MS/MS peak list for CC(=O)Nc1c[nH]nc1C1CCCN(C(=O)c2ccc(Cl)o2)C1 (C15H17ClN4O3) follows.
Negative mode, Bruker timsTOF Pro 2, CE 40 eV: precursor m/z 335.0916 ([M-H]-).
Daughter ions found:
| m/z | Int. | annotation |
| :-: | :-: | :-: |
| 138.067 | 8 | C6H8N3O- |
| 165.115 | 6 | C8H13N4- |
| 191.094 | 3 | C9H11N4O- |
| 207.126 | 100 | C10H15N4O- |
CCS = 178.0
